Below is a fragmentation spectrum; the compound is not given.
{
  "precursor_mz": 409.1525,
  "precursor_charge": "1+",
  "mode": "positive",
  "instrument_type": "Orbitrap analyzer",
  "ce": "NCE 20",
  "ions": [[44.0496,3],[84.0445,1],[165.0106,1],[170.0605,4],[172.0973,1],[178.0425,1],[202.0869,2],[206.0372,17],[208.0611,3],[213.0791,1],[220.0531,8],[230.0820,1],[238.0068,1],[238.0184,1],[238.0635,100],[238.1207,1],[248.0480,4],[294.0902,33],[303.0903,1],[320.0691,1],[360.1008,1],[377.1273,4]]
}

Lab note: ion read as [M+H]+, so M = 409.1525 - 1.0073 = 408.1452 Da.
Of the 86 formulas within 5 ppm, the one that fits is C20H25ClN2O5 (+0.1 ppm, RDBE 9).
Reading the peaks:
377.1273 C19H22ClN2O4+, loss of methanol (CH4O)
294.0902 C15H17ClNO3+, loss of C5H9NO2
238.0635 C12H13ClNO2+, loss of C8H13NO3
220.0531 C12H11ClNO+, loss of C8H15NO4
206.0372 C11H9ClNO+, loss of C9H17NO4
Give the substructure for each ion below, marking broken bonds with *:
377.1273 *C(=O)C1=C(C)NC(COCCN)=C(C(=O)OCC)C1c1ccccc1Cl
294.0902 *C(COCCN)=C(C(=O)OCC)C(*)c1ccccc1Cl
238.0635 *NC(C)=C(C(=O)OC)C(*)c1ccccc1Cl
Record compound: Levamlodipine [C20H25ClN2O5] CCOC(=O)C1=C(COCCN)NC(C)=C(C(=O)OC)C1c1ccccc1Cl
